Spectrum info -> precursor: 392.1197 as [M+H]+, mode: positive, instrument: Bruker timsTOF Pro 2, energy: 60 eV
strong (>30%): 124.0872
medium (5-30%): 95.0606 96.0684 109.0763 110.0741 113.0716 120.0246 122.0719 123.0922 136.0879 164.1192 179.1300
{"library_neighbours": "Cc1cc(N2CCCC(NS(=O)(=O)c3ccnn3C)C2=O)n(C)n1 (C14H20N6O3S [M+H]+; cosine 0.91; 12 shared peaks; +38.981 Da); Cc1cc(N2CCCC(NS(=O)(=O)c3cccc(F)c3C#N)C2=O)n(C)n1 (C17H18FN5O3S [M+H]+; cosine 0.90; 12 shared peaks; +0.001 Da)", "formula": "C17H18FN5O3S", "fragments": "124.0872 C6H10N3+, 123.0922 C7H11N2+, 120.0246 C7H3FN+, 113.0716 C5H9N2O+, 109.0763 C6H9N2+", "groups": "lactam; nitrile; sulfonamide; benzene ring; pyrazole; aryl fluoride", "smiles": "Cc1cc(N2CCCC(NS(=O)(=O)c3ccc(F)cc3C#N)C2=O)n(C)n1", "name": "2-cyano-N-[1-(1,3-dimethyl-1H-pyrazol-5-yl)-2-oxopiperidin-3-yl]-4-fluorobenzene-1-sulfonamide"}
